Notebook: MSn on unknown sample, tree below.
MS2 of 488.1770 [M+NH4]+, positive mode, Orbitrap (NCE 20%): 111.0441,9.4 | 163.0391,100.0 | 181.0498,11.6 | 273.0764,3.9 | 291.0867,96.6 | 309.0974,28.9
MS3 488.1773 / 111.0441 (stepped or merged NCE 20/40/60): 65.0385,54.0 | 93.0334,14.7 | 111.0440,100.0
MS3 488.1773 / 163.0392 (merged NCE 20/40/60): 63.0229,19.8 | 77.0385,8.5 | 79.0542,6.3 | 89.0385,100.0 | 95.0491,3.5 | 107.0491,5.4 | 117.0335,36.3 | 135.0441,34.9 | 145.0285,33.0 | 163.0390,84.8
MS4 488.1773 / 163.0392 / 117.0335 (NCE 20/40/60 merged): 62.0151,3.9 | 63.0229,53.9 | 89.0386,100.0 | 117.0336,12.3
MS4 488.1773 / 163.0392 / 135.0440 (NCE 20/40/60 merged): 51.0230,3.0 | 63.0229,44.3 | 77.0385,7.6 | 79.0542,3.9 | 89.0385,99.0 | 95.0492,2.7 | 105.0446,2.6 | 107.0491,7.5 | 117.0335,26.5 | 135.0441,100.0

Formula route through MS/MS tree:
C21H30NO12+, minus C15H23NO10 gives C6H7O2+
C21H30NO12+, minus C12H23NO9 gives C9H7O3+, minus CH2O2 gives C8H5O+
C21H30NO12+, minus C12H23NO9 gives C9H7O3+, minus CO gives C8H7O2+
{"formula": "C21H26O12", "class": "Phenylpropanoids and polyketides > Cinnamic acids and derivatives > Hydroxycinnamic acids and derivatives", "smiles": "Oc1cc(C=CC(=O)OC2C(O)C=CC(OC3OC(CO)C(O)C(O)C3O)C2O)ccc1O"}
